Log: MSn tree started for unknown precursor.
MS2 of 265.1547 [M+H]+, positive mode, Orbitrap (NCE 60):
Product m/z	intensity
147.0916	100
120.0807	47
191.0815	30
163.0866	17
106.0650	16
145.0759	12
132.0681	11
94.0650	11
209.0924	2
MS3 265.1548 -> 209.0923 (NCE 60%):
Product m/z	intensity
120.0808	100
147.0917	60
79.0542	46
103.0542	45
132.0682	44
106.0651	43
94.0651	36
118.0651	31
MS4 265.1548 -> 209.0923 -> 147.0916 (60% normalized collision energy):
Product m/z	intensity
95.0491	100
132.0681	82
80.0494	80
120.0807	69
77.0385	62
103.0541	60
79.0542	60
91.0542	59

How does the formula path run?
C14H21N2O3+ -(C4H8)-> C10H13N2O3+ -(CH2O3)-> C9H11N2+
1. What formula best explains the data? C14H20N2O3
2. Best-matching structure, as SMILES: CC(C)(C)OC(=O)N1CCc2nc(CO)ccc2C1
